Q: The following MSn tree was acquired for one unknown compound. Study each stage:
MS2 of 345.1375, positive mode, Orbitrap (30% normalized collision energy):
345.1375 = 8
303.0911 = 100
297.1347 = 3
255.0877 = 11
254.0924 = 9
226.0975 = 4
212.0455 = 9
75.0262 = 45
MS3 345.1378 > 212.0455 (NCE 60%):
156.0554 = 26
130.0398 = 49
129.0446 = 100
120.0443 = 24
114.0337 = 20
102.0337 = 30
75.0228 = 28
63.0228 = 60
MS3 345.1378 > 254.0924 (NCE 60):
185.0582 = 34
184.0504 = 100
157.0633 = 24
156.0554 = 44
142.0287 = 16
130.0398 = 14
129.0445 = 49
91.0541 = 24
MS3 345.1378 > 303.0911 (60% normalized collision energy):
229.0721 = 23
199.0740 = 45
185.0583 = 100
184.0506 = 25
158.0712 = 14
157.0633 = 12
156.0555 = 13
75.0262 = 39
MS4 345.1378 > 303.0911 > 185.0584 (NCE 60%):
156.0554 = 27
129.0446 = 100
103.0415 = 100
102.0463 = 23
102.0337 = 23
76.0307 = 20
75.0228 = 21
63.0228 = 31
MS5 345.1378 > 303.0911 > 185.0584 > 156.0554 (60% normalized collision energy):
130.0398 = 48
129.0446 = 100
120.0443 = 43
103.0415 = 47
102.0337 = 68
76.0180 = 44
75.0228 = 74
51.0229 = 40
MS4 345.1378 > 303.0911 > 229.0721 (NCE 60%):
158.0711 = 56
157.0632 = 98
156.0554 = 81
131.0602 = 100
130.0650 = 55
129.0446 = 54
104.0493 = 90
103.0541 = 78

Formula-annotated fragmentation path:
C17H21N4O2S+ -(C6H15NS)-> C11H6N3O2+
C17H21N4O2S+ -(C3H9NS)-> C14H12N3O2+
C17H21N4O2S+ -(C3H6)-> C14H15N4O2S+ -(C4H8NOS)-> C10H7N3O+ -(CHO)-> C9H6N3+
C17H21N4O2S+ -(C3H6)-> C14H15N4O2S+ -(C3H6S)-> C11H9N4O2+
ADDUCT: [M+H]+
FORMULA: C17H20N4O2S
SMILES: CSCCNC(=O)c1cc(-c2ccco2)nc2c1cnn2C(C)C
